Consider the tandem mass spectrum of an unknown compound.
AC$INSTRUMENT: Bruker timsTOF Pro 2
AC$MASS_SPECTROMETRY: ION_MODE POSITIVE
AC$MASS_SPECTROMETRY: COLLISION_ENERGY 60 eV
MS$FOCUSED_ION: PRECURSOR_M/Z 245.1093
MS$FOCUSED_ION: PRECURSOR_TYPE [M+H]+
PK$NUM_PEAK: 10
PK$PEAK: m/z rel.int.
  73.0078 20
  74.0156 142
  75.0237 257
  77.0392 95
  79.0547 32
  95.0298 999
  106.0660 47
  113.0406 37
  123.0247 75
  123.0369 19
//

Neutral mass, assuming [M+H]+: 245.1093 - 1.0073 = 244.1020 Da.
Of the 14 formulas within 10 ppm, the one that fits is C14H13FN2O (+3.4 ppm, RDBE 9).
Peak-by-peak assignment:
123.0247 C7H4FO+, loss of C7H10N2
95.0298 C6H4F+, loss of C8H10N2O
79.0547 C6H7+, loss of C8H7FN2O
74.0156 C6H2+, loss of C8H12FN2O
Explained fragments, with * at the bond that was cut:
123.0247 *C(=O)c1cccc(F)c1
95.0298 *c1cccc(F)c1
79.0547 *c1cccc(*)c1
74.0156 *c1cccc(*)c1
We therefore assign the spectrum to Cc1cccnc1CNC(=O)c1cccc(F)c1, a compound of formula C14H13FN2O.
